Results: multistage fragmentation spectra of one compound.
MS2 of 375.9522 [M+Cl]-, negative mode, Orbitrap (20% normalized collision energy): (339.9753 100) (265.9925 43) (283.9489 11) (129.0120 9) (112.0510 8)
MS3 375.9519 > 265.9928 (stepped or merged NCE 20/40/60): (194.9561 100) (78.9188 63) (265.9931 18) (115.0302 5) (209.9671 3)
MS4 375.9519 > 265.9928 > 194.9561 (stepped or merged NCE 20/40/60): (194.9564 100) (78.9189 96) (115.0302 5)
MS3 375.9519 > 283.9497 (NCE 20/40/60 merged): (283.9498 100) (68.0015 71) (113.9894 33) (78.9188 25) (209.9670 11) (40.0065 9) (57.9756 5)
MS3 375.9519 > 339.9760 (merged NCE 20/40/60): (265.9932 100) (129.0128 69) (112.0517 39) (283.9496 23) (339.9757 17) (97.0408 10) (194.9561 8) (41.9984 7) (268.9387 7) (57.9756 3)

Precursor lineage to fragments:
C12H12BrClN3O2S- -(C3H5ClO)-> C9H7BrN3OS-
C12H12BrClN3O2S- -(ClH)-> C12H11BrN3O2S-
{"formula": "C12H12BrN3O2S", "smiles": "N(C(=O)CSc1nnc(CC)o1)c1cccc(Br)c1"}
